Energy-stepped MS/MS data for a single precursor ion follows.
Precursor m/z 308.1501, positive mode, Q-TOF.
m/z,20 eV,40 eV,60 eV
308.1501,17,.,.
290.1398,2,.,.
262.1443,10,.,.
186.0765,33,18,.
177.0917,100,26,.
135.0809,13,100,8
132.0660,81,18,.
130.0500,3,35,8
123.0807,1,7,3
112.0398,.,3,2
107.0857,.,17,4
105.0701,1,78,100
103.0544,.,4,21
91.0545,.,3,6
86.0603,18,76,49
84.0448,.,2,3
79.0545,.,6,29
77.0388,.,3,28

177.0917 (C11H13O2+) rules the low-energy spectrum, and 105.0701 (C8H9+) rules the high-energy one.
{"adduct": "[M+H]+", "fragments": "186.0765 C8H12NO4+, 177.0917 C11H13O2+, 135.0809 C9H11O+, 132.0660 C5H10NO3+, 130.0500 C5H8NO3+, 107.0857 C8H11+, 105.0701 C8H9+, 103.0544 C8H7+", "formula": "C16H21NO5", "smiles": "Cc1cccc(OCCC(=O)N2CCOCC2C(=O)O)c1C", "name": "4-[3-(2,3-dimethylphenoxy)propanoyl]morpholine-3-carboxylic acid"}
